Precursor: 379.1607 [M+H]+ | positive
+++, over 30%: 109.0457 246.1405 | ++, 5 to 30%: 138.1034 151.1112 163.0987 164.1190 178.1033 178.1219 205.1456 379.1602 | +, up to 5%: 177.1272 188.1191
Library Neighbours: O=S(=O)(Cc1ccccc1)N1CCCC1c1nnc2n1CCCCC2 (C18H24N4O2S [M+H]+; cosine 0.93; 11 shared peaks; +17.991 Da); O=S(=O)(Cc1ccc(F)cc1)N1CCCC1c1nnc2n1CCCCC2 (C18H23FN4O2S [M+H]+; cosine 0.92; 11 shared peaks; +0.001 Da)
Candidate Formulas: C18H23FN4O2S (+2.2 ppm), C13H23F5N4OS (+5.7 ppm), C19H24FN2O3P (+6.8 ppm), C13H21F3N8S (-7.3 ppm), C22H25ClF2O (-7.3 ppm); 107 CHNOPSFCl formulas within 10 ppm
Formula: C18H23FN4O2S
Smiles: O=S(=O)(Cc1ccccc1F)N1CCCC1c1nnc2n1CCCCC2
Instrument: Bruker timsTOF Pro 2
Collision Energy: 40 eV
Ccs: 179.6
